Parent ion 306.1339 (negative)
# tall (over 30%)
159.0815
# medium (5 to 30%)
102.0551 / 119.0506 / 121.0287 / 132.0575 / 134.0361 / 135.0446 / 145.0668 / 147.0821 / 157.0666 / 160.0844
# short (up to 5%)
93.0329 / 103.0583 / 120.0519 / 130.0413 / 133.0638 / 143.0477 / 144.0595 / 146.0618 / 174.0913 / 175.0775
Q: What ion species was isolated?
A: [M-H]-
Q: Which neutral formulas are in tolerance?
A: C16H21NO5 (-2.6 ppm), C9H19ClFN9 (-7.9 ppm), C14H26FNOS2 (-9.1 ppm); 26 CHNOPSFCl formulas within 10 ppm
Q: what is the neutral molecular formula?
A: C16H21NO5
Q: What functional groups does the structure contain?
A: carboxylic acid, amide, benzene ring
Q: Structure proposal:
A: c12ccc(CCC(=O)N(C)CCC(=O)O)cc1OCCCO2
Q: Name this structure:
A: 3-[3-(3,4-dihydro-2H-1,5-benzodioxepin-7-yl)-N-methylpropanamido]propanoic acid
Q: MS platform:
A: Bruker timsTOF Pro 2
Q: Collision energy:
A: 60 eV
Q: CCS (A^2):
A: 178.9
